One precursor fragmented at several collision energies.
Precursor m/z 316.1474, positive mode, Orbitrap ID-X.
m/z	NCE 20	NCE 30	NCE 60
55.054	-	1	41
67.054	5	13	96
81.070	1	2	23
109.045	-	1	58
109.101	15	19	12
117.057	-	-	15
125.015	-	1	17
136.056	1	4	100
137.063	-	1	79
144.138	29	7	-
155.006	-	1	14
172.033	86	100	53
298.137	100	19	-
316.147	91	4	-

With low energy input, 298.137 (C16H22ClFNO+) is the prominent product ion; with high energy input, 136.056 (C8H7FN+) is.
Adduct: [M+H]+
Formula: C16H23ClFNO2
Smiles: OCC(NCC(O)c1ccc(F)cc1Cl)C1CCCCC1
